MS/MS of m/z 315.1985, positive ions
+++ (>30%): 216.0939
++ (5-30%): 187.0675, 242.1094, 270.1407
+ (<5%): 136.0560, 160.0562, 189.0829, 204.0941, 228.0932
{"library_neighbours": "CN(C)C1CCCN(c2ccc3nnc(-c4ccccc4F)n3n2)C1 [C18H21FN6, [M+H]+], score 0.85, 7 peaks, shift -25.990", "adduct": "[M+H]+", "formula": "C18H23FN4", "fragments": "270.1407 C16H17FN3+; 242.1094 C14H13FN3+; 216.0939 C12H11FN3+; 187.0675 C11H8FN2+", "name": "N-ethyl-1-[6-(3-fluorophenyl)-4-methylpyridazin-3-yl]piperidin-4-amine", "smiles": "CCNC1CCN(c2nnc(-c3cccc(F)c3)cc2C)CC1", "instrument": "Bruker timsTOF Pro 2", "collision_energy": "40 eV", "ccs": "177.9"}
